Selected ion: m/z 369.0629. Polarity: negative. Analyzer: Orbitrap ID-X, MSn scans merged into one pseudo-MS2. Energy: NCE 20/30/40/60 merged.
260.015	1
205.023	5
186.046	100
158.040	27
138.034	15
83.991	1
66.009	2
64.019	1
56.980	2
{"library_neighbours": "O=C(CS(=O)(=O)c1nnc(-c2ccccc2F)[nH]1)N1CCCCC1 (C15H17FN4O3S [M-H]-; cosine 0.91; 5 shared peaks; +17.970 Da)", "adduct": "[M-H]-", "neutral_mass": "370.0700", "formula": "C18H12F2N4OS", "groups": "thioether, benzene ring, pyrazole, aryl fluoride", "smiles": "Fc1ccc(-c2cc3c(=O)[nH]nc(SCc4cccc(F)c4)n3n2)cc1"}
